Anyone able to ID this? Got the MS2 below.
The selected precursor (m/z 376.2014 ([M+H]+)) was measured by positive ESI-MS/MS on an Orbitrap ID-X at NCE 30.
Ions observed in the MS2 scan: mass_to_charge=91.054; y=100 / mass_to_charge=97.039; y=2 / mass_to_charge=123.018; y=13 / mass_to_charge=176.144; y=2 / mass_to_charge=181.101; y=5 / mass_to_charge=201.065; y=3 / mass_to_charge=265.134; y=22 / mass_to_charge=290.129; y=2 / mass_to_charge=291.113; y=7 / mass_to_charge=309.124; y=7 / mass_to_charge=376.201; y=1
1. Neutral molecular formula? C23H25N3O2
2. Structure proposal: O=C(NC1CCCC1)c1cn(Cc2ccccc2)nc1OCc1ccccc1
